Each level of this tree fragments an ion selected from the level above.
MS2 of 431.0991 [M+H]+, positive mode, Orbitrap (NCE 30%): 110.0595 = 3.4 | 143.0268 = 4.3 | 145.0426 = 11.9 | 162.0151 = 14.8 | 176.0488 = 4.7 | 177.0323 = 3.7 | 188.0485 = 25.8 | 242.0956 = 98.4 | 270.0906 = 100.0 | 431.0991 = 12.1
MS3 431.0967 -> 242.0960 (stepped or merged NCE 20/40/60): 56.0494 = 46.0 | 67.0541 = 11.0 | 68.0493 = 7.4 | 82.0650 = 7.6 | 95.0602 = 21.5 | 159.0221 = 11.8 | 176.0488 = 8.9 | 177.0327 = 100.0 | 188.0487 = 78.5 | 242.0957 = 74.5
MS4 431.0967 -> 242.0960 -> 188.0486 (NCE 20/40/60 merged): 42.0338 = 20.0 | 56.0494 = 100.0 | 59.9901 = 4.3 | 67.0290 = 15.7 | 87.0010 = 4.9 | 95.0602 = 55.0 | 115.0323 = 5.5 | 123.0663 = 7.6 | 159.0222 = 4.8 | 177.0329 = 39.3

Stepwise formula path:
C15H23N6O3S3+ -(C5H7N3OS2)-> C10H16N3O2S+ -(C4H6)-> C6H10N3O2S+
FORMULA: C15H22N6O3S3
SMILES: CCSc1nnc(NC(=O)C2CCN(S(=O)(=O)c3cn(CC)cn3)CC2)s1
NAME: 1-[(1-ETHYL-1H-IMIDAZOL-4-YL)SULFONYL]-N-[5-(ETHYLSULFANYL)-1,3,4-THIADIAZOL-2-YL]PIPERIDINE-4-CARBOXAMIDE
